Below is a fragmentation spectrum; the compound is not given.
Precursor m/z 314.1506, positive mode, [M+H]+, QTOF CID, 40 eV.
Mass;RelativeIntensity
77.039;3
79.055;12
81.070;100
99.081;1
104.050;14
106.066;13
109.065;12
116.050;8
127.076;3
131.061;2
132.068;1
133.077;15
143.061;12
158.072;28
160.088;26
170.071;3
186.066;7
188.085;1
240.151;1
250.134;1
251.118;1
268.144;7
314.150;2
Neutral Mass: 313.1426
Precursor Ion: C17H20N3O3+
Fragments: 160.088 C9H10N3+; 158.072 C9H8N3+; 81.070 C6H9+
Diagnostic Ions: 77.039 = phenyl
Formula: C17H19N3O3
Rdbe: 10
Groups: carboxylic acid; amide; benzene ring; pyrazole
Smiles: O=C(O)C1CCCC(C(=O)Nc2cnn(-c3ccccc3)c2)C1
